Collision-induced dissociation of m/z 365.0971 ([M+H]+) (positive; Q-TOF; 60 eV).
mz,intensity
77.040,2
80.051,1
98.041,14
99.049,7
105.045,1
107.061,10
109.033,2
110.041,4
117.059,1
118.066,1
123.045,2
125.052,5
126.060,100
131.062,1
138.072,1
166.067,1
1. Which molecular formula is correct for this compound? C17H17FN2O4S
2. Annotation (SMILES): c1cc(O)c(S(=O)(=O)Nc2ccc(F)c(NC(=O)C3CC3)c2)cc1C
3. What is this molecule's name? N-[2-fluoro-5-(2-hydroxy-5-methylbenzenesulfonamido)phenyl]cyclopropanecarboxamide
